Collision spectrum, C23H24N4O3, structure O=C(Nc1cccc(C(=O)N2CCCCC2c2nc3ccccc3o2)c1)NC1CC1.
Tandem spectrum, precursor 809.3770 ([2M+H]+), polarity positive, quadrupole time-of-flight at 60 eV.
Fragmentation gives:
> 30 %: 203.082 [C11H11N2O2+]
5–30 %: 146.024 [C8H4NO2+]; 286.156 [C16H20N3O2+]; 405.193 [C23H25N4O3+]
≤ 5 %: 120.045 [C7H6NO+]; 322.157 [C19H20N3O2+]
Collision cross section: 284.8
